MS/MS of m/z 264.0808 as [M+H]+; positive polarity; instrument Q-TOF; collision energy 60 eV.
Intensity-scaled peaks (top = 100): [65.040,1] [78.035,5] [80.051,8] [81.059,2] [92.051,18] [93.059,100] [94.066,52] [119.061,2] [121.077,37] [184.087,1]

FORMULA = C12H13N3O2S
SMILES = Cc1cccc(N(C)S(=O)(=O)c2cccnc2)n1
